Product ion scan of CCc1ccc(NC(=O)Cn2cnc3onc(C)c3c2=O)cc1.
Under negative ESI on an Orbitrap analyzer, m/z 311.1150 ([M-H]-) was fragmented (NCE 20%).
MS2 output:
"311.1136","100" <C16H15N4O3->
"150.0300","59" <C6H4N3O2->
"164.0455","39" <C7H6N3O2->
"149.0221","21" <C6H3N3O2->
"123.0192","7"
